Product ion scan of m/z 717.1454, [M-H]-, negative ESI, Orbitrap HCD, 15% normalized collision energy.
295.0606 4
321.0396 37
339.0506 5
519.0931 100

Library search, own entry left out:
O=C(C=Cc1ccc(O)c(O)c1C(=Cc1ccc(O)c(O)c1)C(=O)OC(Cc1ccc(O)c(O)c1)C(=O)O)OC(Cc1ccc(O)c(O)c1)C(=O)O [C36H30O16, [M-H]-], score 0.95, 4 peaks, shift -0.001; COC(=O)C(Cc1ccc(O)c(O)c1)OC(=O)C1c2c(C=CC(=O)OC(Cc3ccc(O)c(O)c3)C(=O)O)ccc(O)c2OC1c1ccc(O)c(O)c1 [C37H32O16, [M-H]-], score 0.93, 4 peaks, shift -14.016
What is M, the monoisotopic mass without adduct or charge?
718.1534
Give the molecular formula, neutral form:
C36H30O16
Annotate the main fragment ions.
519.0931 C27H19O11-, 339.0506 C18H11O7-, 321.0396 C18H9O6-, 295.0606 C17H11O5-
Loss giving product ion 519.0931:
C9H10O5
Class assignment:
Phenylpropanoids and polyketides / 2-arylbenzofuran flavonoids
Natural-product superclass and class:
Shikimates and Phenylpropanoids; Lignans
Compound:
Salvianolic acid B
Candidate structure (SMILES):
O=C(C=Cc1ccc(O)c2c1C(C(=O)OC(Cc1ccc(O)c(O)c1)C(=O)O)C(c1ccc(O)c(O)c1)O2)OC(Cc1ccc(O)c(O)c1)C(=O)O
